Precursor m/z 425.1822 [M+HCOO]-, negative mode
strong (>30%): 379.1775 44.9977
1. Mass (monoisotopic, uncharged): 380.1848
2. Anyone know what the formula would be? C21H24N4O3
3. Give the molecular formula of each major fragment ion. 379.1775 C21H23N4O3-
4. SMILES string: NC(=O)NCc1ccc(C(=O)NCC2CC(=O)N(Cc3ccccc3)C2)cc1
5. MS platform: Orbitrap ID-X
6. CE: NCE 20
